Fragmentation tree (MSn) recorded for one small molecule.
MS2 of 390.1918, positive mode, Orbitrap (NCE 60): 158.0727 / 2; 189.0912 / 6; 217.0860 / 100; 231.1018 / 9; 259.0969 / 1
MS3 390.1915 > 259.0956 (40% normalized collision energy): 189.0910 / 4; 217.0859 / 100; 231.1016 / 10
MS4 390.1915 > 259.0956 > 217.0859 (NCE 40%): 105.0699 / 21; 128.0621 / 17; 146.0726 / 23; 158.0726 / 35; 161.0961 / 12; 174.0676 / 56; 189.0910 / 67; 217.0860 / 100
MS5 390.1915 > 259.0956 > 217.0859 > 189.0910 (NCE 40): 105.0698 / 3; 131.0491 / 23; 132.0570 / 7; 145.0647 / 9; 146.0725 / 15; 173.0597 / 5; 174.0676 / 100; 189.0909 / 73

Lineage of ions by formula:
C21H28NO6+ -(C6H13NO2)-> C15H15O4+ -(C2H2O)-> C13H13O3+ -(CO)-> C12H13O2+
- Which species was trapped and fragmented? [M+H]+
- Provide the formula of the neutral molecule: C21H27NO6
- Compound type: Amino acids, peptides, and analogues
- Deduced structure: COc1ccc2c(C)c(CCC(=O)NC(CC(C)C)C(=O)O)c(=O)oc2c1C
- What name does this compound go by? EiM07-28543
